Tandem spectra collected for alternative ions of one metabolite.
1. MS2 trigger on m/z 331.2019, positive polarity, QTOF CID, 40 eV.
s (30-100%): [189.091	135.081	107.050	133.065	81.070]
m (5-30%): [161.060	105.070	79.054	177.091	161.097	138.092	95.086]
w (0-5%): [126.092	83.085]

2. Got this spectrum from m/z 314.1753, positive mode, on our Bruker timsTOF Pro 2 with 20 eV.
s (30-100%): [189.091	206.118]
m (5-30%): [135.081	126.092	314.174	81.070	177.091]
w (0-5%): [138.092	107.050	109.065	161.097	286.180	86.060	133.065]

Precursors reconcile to 330.1946 from 331.2019 as [M+H]+, 330.1946 from 314.1753 as [M+H-NH3]+.
Question: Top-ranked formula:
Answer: C19H26N2O3
Question: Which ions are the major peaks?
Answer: from the [M+H-NH3]+ precursor, 206.118 C12H16NO2+; 189.091 C12H13O2+; 135.081 C9H11O+; 126.092 C7H12NO+; 81.070 C6H9+
Question: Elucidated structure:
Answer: CCOc1ccc(CC(CNC(=O)C2CC=CCC2)C(N)=O)cc1
Question: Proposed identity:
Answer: 3-[(cyclohex-3-en-1-yl)formamido]-2-[(4-ethoxyphenyl)methyl]propanamide
